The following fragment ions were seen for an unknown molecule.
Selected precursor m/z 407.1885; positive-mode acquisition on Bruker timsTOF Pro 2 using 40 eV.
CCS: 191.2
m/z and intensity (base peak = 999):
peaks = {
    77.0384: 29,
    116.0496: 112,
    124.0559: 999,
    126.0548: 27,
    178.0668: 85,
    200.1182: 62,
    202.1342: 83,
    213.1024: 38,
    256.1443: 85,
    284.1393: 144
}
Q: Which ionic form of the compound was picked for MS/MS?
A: [M+H]+
Q: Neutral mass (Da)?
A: 406.1805
Q: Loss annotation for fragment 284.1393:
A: C7H6FN
Q: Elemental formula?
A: C23H23FN4O2
Q: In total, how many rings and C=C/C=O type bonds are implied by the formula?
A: 14
Q: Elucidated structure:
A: N#Cc1ccc(CN2CCN(C(=O)C3CC(=O)N(c4ccccc4F)C3)CC2)cc1
